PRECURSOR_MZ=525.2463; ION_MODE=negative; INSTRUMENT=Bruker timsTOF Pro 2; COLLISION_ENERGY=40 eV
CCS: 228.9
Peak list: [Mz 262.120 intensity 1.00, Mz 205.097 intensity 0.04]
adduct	[2M-H]-
formula	C13H17N3O3
precursor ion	C26H33N6O6-
fragments	262.120 C13H16N3O3-; 205.097 C11H13N2O2-
smiles	CNC(=O)C1CCCN(C(=O)c2ccc(O)nc2)C1
